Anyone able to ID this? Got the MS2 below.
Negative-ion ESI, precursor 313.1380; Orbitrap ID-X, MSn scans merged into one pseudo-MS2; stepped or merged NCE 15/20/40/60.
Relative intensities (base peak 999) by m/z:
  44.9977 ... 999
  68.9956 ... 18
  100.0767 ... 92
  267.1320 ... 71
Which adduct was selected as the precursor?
[M+HCOO]-
Molecular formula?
C11H19F3N2O2
What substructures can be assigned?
alcohol, urea, trifluoromethyl
Top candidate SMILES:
CCC1(O)CN(C(=O)NC(C(C)C)C(F)(F)F)C1
